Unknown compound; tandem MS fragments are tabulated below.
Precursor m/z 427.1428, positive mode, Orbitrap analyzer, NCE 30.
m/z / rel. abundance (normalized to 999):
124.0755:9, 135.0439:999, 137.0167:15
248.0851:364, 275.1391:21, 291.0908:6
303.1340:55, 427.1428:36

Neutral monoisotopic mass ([M+H]+): 427.1428 - 1.0073 = 426.1355 Da
Formula: C21H22N4O4S, -1.5 ppm, RDBE 13 (one of 115 candidates at 5 ppm).
My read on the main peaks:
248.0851 C12H14N3OS+, loss of C9H9NO3
135.0439 C8H7O2+, loss of C13H16N4O2S; methylenedioxybenzyl or methoxybenzoyl
In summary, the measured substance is O=C(CN1CCC(c2nc(-c3cccs3)no2)CC1)NCc1ccc2c(c1)OCO2, of composition C21H22N4O4S.
